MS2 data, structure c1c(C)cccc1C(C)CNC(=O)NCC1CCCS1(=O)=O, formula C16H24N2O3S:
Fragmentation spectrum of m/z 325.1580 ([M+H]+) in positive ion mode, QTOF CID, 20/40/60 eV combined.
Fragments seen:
peak_list = {67.0550: (2, "C5H7+"), 85.0116: (3, "C4H5S+"), 105.0706: (9, "C8H9+"), 133.0323: (11, "C5H9O2S+"), 150.0592: (100, "C5H12NO2S+")}
